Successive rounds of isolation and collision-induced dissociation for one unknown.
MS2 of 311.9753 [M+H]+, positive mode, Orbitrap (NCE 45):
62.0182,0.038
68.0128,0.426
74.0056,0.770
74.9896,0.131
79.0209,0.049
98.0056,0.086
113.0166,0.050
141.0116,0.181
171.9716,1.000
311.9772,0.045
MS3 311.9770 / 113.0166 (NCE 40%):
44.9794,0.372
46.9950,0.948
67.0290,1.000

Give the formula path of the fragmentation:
C12H8Cl2N3OS+, minus C8H3Cl2NO gives C4H5N2S+
Best-fit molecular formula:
C12H7Cl2N3OS
2D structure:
CSc1nc(-c2ccc(Cl)cc2Cl)[nH]c(=O)c1C#N
Annotated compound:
2-(2,4-dichlorophenyl)-4-hydroxy-6-(methylsulfanyl)-5-pyrimidinecarbonitrile
